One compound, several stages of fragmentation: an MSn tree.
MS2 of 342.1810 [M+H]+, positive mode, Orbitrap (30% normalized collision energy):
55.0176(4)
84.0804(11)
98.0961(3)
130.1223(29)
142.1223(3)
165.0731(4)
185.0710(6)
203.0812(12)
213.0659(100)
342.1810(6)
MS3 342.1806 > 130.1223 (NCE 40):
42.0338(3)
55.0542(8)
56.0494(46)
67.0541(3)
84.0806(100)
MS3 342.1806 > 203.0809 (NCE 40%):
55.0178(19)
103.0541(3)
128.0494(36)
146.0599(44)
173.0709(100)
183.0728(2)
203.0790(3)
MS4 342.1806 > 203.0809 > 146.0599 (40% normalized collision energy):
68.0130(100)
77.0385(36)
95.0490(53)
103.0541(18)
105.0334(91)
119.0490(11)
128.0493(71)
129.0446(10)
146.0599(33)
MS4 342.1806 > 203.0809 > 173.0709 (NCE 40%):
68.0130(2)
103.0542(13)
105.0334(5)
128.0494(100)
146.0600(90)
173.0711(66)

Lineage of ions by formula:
C19H24N3O3+ -(C12H8N2O2)-> C7H16NO+
C19H24N3O3+ -(C8H13NO)-> C11H11N2O2+ -(C2H3NO)-> C9H8NO+
C19H24N3O3+ -(C8H13NO)-> C11H11N2O2+ -(CH2O)-> C10H9N2O+
{"formula": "C19H23N3O3", "smiles": "CCOC1CCCN(C(=O)Cn2cnc(-c3ccccc3)cc2=O)C1"}
